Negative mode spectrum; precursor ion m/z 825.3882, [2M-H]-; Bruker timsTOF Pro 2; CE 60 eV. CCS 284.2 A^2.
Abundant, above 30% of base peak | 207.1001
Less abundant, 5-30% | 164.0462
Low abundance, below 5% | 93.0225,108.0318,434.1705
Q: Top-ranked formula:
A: C20H24FN7O2
Q: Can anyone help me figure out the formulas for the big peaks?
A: 207.1001 C8H11N6O-; 164.0462 C7H6N3O2-
Q: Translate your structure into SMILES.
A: CC(C)C(NC(=O)NC1CCC(c2ccc(F)cc2)C1)c1nc(-c2nnc[nH]2)no1
Q: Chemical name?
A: 3-[3-(4-fluorophenyl)cyclopentyl]-1-{2-methyl-1-[3-(4H-1,2,4-triazol-3-yl)-1,2,4-oxadiazol-5-yl]propyl}urea
